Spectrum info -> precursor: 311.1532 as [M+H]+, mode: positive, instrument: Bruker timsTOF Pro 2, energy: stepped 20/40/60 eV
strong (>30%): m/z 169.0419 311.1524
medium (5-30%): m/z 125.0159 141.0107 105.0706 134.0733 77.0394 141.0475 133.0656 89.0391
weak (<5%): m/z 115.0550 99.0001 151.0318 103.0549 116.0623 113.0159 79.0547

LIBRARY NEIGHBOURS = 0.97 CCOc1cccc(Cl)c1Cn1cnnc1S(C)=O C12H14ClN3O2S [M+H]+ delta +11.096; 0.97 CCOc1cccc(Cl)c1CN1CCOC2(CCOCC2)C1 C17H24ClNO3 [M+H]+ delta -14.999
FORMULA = C16H23ClN2O2
PRECURSOR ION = C16H24ClN2O2+
FRAGMENTS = 169.0419 C9H10ClO+, 141.0475 C8H10Cl+, 141.0107 C7H6ClO+, 133.0656 C9H9O+, 125.0159 C7H6Cl+, 105.0706 C8H9+, 89.0391 C7H5+, 77.0394 C6H5+
SMILES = CCOc1cccc(Cl)c1CN1CCCN(C(C)=O)CC1
